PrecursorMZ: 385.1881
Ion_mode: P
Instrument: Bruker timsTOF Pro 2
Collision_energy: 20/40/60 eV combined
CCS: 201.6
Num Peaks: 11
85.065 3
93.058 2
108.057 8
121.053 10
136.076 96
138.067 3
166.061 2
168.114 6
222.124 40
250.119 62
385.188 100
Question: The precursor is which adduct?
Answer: [M+H]+
Question: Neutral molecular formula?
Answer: C20H24N4O4
Question: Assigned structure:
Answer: COc1ccc(N2CC(C(=O)Nc3cnn(CC4CCCO4)c3)CC2=O)cc1
